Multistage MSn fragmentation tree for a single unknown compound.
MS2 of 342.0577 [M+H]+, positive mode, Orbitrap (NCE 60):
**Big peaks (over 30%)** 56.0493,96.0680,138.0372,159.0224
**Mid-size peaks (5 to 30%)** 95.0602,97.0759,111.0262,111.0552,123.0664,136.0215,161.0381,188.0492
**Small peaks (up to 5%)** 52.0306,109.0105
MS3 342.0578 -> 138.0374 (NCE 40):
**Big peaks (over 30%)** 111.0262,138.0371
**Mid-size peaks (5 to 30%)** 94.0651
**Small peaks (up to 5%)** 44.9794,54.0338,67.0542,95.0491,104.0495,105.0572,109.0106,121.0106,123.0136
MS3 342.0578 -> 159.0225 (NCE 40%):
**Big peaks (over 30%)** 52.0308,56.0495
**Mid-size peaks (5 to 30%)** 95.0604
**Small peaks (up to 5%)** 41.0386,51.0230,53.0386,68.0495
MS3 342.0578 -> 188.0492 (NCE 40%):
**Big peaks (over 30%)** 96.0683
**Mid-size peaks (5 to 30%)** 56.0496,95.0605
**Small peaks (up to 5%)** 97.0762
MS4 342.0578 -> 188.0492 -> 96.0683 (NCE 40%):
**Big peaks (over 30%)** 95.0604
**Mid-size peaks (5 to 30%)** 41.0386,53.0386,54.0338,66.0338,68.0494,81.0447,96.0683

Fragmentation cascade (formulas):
C13H16N3O4S2+ -(C6H8N2O4S)-> C7H8NS+
C13H16N3O4S2+ -(C8H9NO2S)-> C5H7N2O2S+
C13H16N3O4S2+ -(C7H6O2S)-> C6H10N3O2S+ -(CH2NO2S)-> C5H8N2+
Give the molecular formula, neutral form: C13H15N3O4S2
Structure, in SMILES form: n1(C)ncc(S(=O)(=O)N2CCc3sccc3C2C(=O)O)c1C
